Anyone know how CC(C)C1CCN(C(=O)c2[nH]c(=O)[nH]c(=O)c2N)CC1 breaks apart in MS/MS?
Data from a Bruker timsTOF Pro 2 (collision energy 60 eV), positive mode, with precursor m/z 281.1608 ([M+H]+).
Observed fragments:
	70.039: 5
	83.025: 24
	98.038: 5
	109.005: 9
	126.030: 49
	127.051: 6
	128.145: 100
CCS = 166.9
